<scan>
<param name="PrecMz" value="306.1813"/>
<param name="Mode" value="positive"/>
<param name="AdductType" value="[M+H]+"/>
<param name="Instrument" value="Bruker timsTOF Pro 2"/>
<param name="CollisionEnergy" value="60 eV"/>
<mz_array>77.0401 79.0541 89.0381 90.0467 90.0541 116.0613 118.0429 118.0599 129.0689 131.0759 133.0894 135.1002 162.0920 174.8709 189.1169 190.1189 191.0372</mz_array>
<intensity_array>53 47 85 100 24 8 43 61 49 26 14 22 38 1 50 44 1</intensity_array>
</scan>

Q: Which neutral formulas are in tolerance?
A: C16H23N3O3 (+0.3 ppm), C11H24ClN7O (+3.1 ppm), C14H20FN7 (-7.9 ppm), C14H22F3N3O (+8.3 ppm); 15 CHNOPSFCl formulas within 10 ppm
Q: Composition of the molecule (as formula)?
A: C16H23N3O3
Q: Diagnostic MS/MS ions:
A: 77.0401 = phenyl
Q: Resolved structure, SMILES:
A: COC1CC(C(N)=O)N(C(=O)c2ccc(CN(C)C)cc2)C1
